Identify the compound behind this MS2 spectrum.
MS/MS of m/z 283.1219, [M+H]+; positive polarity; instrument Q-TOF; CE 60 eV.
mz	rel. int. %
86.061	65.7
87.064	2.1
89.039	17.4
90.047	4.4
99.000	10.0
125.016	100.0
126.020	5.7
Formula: C14H19ClN2O2
Groups: amide; secondary amine; benzene ring; morpholine; aryl chloride
Smiles: CCN(Cc1ccccc1Cl)C(=O)C1COCCN1
Name: N-[(2-chlorophenyl)methyl]-N-ethylmorpholine-3-carboxamide
